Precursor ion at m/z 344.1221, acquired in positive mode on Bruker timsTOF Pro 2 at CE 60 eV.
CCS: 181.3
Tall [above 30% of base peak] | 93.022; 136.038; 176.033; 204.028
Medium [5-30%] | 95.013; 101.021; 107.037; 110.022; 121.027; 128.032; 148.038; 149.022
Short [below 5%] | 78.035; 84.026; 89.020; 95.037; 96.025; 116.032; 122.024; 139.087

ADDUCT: [M+H]+
FORMULA: C15H16F3N3O3
GROUPS: amide, lactam, pyridine, piperidine, trifluoromethyl
SMILES: O=C1NCC2C1CCCN2C(=O)c1ccc(OCC(F)(F)F)nc1
